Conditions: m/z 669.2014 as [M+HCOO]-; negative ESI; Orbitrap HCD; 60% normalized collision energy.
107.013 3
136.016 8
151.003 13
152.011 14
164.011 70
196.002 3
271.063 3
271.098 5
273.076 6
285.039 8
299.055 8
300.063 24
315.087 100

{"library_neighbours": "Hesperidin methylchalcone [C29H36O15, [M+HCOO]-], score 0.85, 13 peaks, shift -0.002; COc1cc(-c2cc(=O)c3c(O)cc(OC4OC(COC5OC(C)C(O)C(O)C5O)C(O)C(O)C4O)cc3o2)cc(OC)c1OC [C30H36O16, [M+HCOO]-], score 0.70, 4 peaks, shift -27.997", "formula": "C29H36O15", "precursor_ion": "C30H37O17-", "class": "Flavonoids", "groups": "ketone; phenol; alcohol; methoxy; glycoside; benzene ring", "name": "Methyl hesperidin", "smiles": "c1(O)cc(OC2OC(COC3OC(C)C(O)C(O)C3O)C(O)C(O)C2O)cc2c1C(=O)CC(c1ccc(OC)c(OC)c1)O2"}
